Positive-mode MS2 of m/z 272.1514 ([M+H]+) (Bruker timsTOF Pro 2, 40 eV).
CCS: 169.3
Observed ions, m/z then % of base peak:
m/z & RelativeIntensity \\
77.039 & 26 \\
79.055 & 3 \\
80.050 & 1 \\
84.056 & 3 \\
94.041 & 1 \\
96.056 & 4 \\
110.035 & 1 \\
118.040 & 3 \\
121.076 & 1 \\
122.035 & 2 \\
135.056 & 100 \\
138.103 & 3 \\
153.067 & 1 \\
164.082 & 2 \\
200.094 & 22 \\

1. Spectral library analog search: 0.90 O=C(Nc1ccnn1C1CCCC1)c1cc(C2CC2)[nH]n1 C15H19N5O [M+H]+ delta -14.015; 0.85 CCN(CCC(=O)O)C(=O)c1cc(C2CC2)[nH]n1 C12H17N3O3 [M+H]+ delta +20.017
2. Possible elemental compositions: C6H19ClFN9 (+1.9 ppm), C14H17N5O (+3.0 ppm), C12H22N3O2P (-3.1 ppm), C9H23FN3O3P (-7.3 ppm), C9H17F4N5 (+7.8 ppm); 14 CHNOPSFCl formulas within 10 ppm
3. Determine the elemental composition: C14H17N5O
4. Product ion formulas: 200.094 C10H10N5+, 135.056 C7H7N2O+, 96.056 C4H6N3+, 84.056 C3H6N3+
5. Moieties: amide; pyrazole
6. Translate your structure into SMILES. c1cc(NC(=O)c2cc(C3CC3)[nH]n2)n(CC2CC2)n1
